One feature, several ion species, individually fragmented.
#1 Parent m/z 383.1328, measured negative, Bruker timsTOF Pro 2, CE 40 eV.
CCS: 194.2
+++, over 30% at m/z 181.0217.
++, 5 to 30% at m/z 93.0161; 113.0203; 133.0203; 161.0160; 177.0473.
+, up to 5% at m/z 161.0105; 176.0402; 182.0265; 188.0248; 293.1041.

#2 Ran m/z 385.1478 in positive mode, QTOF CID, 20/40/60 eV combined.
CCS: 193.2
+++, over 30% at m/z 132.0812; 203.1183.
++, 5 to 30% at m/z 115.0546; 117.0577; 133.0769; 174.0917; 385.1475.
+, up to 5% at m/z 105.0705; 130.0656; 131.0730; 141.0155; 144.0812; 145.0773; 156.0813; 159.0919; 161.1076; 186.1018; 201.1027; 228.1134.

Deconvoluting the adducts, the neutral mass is 384.1401 from 383.1328 as [M-H]-, 384.1405 from 385.1478 as [M+H]+.
FORMULA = C20H18F2N4O2
FRAGMENTS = from the [M+H]+ precursor, 203.1183 C12H15N2O+, 174.0917 C11H12NO+, 132.0812 C9H10N+, 130.0656 C9H8N+, 115.0546 C9H7+
SMILES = CC(=O)Nc1cccc2c1CCN(Cc1noc(-c3ccc(F)cc3F)n1)C2
